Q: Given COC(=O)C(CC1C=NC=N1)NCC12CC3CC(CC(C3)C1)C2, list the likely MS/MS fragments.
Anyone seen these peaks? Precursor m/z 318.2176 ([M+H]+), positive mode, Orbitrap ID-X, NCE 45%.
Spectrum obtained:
| m/z | rel. int. | ion |
|---|---|---|
| 318.2177 | 12 | C18H28N3O2+ |
| 258.1965 | 100 | C16H24N3+ |
| 236.1646 | 4 | C14H22NO2+ |
| 170.0923 | 3 | C7H12N3O2+ |
| 149.1323 | 68 | C11H17+ |
| 121.1010 | 4 | C9H13+ |
| 110.0711 | 3 | C5H8N3+ |
| 107.0853 | 7 | C8H11+ |
| 93.0697 | 11 | C7H9+ |
| 83.0602 | 15 | C4H7N2+ |
| 81.0697 | 5 | C6H9+ |
| 67.0541 | 4 |  |
